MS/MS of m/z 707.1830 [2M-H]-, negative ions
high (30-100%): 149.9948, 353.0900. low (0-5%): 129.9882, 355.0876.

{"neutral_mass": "354.0962", "formula": "C15H16F2N4O2S", "precursor_ion": "C30H31F4N8O4S2-", "groups": "methoxy; urea; benzene ring", "smiles": "c1(NC(=O)NC(c2ccc(OC)cc2)C2CC2)nnc(C(F)F)s1", "instrument": "Bruker timsTOF Pro 2", "collision_energy": "20/40/60 eV combined", "ccs": "260.5"}
